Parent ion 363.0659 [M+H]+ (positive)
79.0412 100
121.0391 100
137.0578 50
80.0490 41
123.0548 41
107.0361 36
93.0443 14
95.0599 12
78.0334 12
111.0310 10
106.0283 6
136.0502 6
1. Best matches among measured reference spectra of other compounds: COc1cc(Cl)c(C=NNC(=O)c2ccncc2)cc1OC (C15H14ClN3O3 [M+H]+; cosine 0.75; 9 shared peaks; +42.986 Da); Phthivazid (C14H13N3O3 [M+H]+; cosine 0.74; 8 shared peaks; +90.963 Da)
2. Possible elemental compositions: C16H12ClFN4O3 (+1.2 ppm), C12H11ClN10S (+2.4 ppm), C14H17ClFN2O4P (-3.4 ppm), C16H14F4O3S (-3.7 ppm), C18H12F2O6 (-4.3 ppm); 74 CHNOPSFCl formulas within 5 ppm
3. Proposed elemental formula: C16H12ClFN4O3
4. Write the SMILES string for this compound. O=C(NNC1CC(=O)N(c2ccc(F)c(Cl)c2)C1=O)c1ccncc1
5. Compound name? N'-[1-(3-chloro-4-fluorophenyl)-2,5-dioxopyrrolidin-3-yl]pyridine-4-carbohydrazide
6. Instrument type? Orbitrap ID-X
7. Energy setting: 60% (normalized)
